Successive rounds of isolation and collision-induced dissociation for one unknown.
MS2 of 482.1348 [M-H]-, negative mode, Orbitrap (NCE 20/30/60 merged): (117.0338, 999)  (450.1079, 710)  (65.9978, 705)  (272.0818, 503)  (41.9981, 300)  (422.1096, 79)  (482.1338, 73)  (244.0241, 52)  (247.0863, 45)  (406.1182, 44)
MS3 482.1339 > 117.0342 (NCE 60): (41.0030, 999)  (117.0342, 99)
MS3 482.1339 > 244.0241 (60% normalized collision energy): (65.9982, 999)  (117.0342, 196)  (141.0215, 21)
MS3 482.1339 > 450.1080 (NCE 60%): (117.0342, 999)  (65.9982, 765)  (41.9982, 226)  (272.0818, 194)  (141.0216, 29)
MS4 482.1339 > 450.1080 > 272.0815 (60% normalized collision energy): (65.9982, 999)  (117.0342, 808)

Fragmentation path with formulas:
C27H20N3O6- -(C19H15N3O5)-> C8H5O-
C27H20N3O6- -(CH4O)-> C26H16N3O5- -(C9H6O4)-> C17H10N3O-
FORMULA	C27H21N3O6
SMILES	COC(=O)c1ccc(C(=O)OC)c(NC(=O)c2c(-c3ccccc3)c(-c3ccccc3)n[nH]c2=O)c1
